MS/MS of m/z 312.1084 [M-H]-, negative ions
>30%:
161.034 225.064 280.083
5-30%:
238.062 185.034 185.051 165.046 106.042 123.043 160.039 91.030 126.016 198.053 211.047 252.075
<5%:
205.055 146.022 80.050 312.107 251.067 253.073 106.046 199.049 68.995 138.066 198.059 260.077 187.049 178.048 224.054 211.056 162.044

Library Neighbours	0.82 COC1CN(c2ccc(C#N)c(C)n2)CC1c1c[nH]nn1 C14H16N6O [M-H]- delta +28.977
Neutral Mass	313.1150
Candidate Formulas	C13H14F3N5O (+2.0 ppm), C9H16N9O2P (-2.5 ppm), C10H23N3O4S2 (+8.6 ppm); 37 CHNOPSFCl formulas within 10 ppm
Formula	C13H14F3N5O
Fragments	280.083 C12H9F3N5-; 225.064 C11H8F3N2-; 161.034 C6H4F3N2-
Name	2-[(3S,4S)-3-methoxy-4-(1H-1,2,3-triazol-4-yl)pyrrolidin-1-yl]-6-(trifluoromethyl)pyridine
Smiles	COC1CN(c2cccc(C(F)(F)F)n2)CC1c1c[nH]nn1
Instrument	Bruker timsTOF Pro 2
Collision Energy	40 eV
Ccs	173.3
